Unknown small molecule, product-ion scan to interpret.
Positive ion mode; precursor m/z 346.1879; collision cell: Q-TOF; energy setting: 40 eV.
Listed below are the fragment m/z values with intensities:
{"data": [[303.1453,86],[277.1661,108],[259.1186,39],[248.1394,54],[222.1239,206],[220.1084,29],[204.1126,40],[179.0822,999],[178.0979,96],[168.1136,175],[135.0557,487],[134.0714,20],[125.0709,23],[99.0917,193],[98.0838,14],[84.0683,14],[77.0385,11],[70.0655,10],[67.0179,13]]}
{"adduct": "[M+H]+", "formula": "C17H23N5O3", "smiles": "CC1Cc2c(C(=O)N3CCN(Cc4ccon4)CC3)n[nH]c2C(C)O1"}
